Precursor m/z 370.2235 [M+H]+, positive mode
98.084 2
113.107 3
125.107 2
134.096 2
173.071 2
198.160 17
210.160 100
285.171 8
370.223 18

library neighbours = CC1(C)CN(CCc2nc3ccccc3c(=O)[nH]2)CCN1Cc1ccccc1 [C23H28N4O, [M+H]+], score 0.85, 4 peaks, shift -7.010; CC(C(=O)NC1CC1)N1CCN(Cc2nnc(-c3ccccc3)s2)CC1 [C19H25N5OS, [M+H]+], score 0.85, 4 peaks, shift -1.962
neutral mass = 369.2165
candidate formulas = C20H27N5O2 (-0.7 ppm), C11H29FN9O2P (-1.0 ppm), C15H27F4N5O (+2.8 ppm), C19H31NO6 (+2.9 ppm), C17H33F2NO3S (+3.5 ppm); 16 CHNOPSFCl formulas within 5 ppm
formula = C20H27N5O2
smiles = CC(C(=O)NC1CC1)N1CCN(CCc2nc(-c3ccccc3)no2)CC1
instrument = Orbitrap ID-X
collision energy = NCE 20%
